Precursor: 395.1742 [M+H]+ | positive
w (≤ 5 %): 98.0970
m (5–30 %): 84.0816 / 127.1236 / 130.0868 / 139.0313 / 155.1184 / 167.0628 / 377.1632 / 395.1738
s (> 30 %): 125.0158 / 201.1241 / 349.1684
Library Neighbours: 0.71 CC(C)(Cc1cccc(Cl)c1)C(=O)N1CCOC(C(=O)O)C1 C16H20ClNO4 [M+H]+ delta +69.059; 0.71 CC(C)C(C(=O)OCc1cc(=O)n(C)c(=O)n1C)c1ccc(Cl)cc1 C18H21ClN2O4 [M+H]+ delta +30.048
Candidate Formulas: C20H27ClN2O4 (+2.5 ppm), C20H30Cl2F2O (+7.0 ppm), C24H27O3P (-7.3 ppm); 110 CHNOPSFCl formulas within 10 ppm
Formula: C20H27ClN2O4
Smiles: CC(C)C(C(=O)NC1CCN(C(C(=O)O)C(C)C)C1=O)c1cccc(Cl)c1
Instrument: Bruker timsTOF Pro 2
Collision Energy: stepped 20/40/60 eV
Ccs: 197.9
